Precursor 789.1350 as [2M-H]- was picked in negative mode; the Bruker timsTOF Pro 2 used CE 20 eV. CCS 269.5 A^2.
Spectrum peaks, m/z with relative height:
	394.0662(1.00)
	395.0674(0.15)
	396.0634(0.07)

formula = C15H17N5O4S2
